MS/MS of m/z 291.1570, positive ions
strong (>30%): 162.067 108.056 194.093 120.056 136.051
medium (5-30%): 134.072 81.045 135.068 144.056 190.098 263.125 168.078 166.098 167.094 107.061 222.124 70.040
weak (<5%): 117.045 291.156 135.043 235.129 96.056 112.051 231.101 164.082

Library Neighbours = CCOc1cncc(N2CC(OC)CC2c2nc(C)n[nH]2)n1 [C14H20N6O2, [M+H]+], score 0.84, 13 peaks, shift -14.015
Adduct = [M+H]+
Neutral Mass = 290.1491
Candidate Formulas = C13H18N6O2 (+2.1 ppm), C18H23FS (-2.5 ppm), C12H23ClN4O2 (-4.2 ppm), C7H20F2N6O4 (-5.8 ppm), C15H24F2OS (-6.4 ppm); 22 CHNOPSFCl formulas within 10 ppm
Formula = C13H18N6O2
Smiles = CCOc1cncc(N2CC(OC)CC2c2ncn[nH]2)n1
Instrument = Bruker timsTOF Pro 2
Collision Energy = 40 eV
Ccs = 168.5
